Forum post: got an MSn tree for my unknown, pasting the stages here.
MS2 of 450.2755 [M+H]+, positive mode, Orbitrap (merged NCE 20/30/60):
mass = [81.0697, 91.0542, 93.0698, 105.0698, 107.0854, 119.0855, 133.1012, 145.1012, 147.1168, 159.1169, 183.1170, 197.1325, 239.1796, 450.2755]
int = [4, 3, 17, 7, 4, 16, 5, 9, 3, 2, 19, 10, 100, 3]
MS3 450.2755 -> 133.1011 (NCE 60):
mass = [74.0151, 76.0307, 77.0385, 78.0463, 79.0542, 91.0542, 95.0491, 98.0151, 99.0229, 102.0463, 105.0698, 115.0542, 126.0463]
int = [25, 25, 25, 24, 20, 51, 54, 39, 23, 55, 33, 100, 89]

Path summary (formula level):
C27H36N3O3+ -(C17H23N3O3)-> C10H13+
Formula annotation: C27H35N3O3
Structure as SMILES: Cc1ccc(C23CC4CC(CC(C(=O)N5CCC6(CC5)NC(=O)N(C)C6=O)(C4)C2)C3)cc1C
